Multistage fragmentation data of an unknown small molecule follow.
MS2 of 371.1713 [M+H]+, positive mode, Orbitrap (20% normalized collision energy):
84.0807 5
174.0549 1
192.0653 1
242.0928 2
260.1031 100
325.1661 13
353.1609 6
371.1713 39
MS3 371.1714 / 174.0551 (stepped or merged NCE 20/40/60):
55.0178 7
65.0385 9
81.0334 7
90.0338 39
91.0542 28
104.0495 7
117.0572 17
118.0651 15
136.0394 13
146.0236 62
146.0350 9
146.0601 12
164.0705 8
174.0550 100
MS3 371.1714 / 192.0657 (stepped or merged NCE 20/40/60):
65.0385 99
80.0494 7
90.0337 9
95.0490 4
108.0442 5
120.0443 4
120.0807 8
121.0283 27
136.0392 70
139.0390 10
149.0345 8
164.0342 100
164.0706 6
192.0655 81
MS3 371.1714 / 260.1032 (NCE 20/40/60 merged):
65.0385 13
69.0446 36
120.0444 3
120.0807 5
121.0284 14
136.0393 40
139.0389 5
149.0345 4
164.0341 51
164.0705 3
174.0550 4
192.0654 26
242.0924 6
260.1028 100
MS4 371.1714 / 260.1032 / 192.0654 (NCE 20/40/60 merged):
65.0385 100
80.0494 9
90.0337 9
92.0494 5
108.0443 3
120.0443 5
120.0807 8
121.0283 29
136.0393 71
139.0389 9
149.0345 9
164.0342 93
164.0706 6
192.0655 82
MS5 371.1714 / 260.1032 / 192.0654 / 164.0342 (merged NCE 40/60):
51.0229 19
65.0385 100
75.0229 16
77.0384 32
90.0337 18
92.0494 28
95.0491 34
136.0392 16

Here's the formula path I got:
C19H23N4O4+, minus C9H15N3O2 gives C10H8NO2+
C19H23N4O4+, minus C9H13N3O gives C10H10NO3+
FORMULA: C19H22N4O4
SMILES: O=C(CCn1ccnc1)Nc1cccc(C(=O)N2CCCCC2C(=O)O)c1
